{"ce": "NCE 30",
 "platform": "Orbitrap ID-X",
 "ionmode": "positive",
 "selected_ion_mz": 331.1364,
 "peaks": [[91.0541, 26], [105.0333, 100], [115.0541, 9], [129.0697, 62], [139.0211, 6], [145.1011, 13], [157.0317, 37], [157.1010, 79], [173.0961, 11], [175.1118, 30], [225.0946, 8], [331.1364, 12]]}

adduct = [M+H]+
formula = C19H22O3S
fragments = 175.1118 C12H15O+, 157.1010 C12H13+, 157.0317 C7H9O2S+, 129.0697 C10H9+, 105.0333 C7H5O+
diagnostic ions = 105.0333 = benzoyl
smiles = C(CCCC(=O)c1ccccc1)CS(=O)(=O)c1ccc(C)cc1
